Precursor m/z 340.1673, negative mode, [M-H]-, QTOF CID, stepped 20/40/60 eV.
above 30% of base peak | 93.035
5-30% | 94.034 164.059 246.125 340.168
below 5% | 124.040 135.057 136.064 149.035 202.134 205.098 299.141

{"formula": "C19H23N3O3", "smiles": "Cc1noc(C2CC2)c1NC(=O)N1CCC(Oc2ccccc2)CC1"}
